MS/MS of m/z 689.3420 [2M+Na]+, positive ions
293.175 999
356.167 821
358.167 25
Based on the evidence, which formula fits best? C19H27NO2S. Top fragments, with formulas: 356.167 C19H27NNaO2S+. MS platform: Bruker timsTOF Pro 2. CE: 60 eV. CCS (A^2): 255.8.
